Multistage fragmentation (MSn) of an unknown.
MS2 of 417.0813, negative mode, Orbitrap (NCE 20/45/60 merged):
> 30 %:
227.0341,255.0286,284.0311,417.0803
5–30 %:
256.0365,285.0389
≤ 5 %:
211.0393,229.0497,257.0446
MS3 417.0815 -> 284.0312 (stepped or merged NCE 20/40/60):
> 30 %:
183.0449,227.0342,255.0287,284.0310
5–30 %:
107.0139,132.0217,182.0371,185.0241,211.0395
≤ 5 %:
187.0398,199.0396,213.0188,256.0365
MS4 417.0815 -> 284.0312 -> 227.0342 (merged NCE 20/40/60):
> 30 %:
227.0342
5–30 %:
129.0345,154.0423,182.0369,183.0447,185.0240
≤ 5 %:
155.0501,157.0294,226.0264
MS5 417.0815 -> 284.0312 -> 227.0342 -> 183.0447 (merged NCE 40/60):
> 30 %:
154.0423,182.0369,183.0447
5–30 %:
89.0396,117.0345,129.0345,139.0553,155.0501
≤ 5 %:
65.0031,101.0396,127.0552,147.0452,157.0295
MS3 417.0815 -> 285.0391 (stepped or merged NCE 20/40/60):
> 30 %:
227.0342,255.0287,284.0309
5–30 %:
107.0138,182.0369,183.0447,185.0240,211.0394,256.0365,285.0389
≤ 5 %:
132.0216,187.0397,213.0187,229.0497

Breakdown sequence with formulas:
C20H17O10- -(C5H9O4)-> C15H8O6-
C20H17O10- -(C5H8O4)-> C15H9O6-
What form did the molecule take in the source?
[M-H]-
Molecular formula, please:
C20H18O10
What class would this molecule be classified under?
Flavonoid glycosides
Which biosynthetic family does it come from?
Shikimates and Phenylpropanoids; Flavonoids
Resolved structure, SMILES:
C1(O)C(Oc2c(-c3ccc(O)cc3)oc3cc(O)cc(O)c3c2=O)OCC(O)C1O
